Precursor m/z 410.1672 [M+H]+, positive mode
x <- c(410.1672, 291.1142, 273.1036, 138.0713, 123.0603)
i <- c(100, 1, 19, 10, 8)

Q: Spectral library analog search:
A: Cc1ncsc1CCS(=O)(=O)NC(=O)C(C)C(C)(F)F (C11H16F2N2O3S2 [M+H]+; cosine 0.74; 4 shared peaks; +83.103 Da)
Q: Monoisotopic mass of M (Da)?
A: 409.1602
Q: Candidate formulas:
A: C23H21F2N3O2 (-0.6 ppm), C15H25F2N5O4S (+1.0 ppm), C13H27F4N5OS2 (+1.5 ppm), C15H29Cl2N7S (+4.2 ppm); 67 CHNOPSFCl formulas within 5 ppm
Q: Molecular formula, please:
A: C23H21F2N3O2
Q: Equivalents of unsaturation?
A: 14
Q: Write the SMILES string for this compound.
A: Cc1cc(CNC(=O)c2cncc(C(=O)NCc3ccc(F)c(C)c3)c2)ccc1F
Q: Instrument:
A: Orbitrap ID-X
Q: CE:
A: NCE 20
